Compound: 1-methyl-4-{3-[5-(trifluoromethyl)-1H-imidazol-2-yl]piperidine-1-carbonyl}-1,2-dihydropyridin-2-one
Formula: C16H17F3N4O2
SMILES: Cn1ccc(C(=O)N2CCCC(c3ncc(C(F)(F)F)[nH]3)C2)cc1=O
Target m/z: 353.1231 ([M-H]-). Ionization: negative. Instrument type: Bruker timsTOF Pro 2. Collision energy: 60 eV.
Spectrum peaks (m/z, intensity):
+++ above 30% of base peak: 148.025 [C5H3F3N2-]	161.033 [C6H4F3N2-]
++ 5-30%: 88.000	149.052 [C8H6FN2-]	165.047	173.021	187.048 [C8H6F3N2-]	188.044 [C7H5F3N3-]	196.068 [C9H8F2N3-]	216.075 [C9H9F3N3-]
+ below 5%: 80.050 [C5H6N-]	108.044 [C6H6NO-]
